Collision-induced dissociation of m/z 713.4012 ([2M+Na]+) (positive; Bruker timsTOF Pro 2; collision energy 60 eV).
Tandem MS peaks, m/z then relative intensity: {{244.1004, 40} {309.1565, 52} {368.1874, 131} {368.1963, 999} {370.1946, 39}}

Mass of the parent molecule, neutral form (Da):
345.2052
Formula:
C19H27N3O3
Identify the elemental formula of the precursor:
C38H54N6NaO6+
2D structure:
O=C(CC(NC(C)=O)c1ccc(C)cc1)N(CC(N)=O)C1CCCC1
What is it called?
N-(carbamoylmethyl)-N-cyclopentyl-3-acetamido-3-(4-methylphenyl)propanamide
